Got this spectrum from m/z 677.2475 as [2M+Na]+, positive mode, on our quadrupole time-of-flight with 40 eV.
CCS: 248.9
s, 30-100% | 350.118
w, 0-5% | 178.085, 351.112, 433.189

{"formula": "C16H19F2NO4", "smiles": "Cc1cc(F)c(C(=O)N(CCC(=O)O)CC2CCCO2)cc1F"}
